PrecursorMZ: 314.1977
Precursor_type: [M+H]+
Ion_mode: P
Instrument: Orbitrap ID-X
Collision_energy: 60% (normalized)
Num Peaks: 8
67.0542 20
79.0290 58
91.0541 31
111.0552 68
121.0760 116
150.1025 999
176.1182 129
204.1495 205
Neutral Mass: 313.1903
Precursor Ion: C17H24N5O+
Formula: C17H23N5O
Groups: aniline nitrogen; piperidine; pyrimidine
Smiles: Cc1cnc(OC2CCN(c3ccnc(C(C)C)n3)CC2)nc1
